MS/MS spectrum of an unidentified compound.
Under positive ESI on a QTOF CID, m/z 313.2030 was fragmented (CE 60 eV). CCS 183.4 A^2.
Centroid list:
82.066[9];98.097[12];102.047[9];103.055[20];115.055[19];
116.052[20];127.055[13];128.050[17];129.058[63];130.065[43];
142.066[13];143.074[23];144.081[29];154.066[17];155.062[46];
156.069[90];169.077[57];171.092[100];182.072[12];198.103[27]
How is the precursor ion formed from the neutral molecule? [M+H]+
Proposed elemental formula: C18H24N4O
Report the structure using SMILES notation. CN(C)c1cc(C(=O)NC2CCNC2(C)C)nc2ccccc12
